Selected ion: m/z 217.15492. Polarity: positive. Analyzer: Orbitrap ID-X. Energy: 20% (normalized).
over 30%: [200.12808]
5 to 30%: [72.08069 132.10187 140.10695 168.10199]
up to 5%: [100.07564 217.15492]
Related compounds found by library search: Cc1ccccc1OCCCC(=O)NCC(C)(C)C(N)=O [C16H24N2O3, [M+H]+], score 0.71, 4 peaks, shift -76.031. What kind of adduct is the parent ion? [M+H]+. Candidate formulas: C10H20N2O3 (+1.2 ppm). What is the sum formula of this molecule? C10H20N2O3. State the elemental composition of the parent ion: C10H21N2O3+. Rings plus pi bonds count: 2. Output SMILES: COC(=O)C(C)(C)CNC(=O)CCCN.
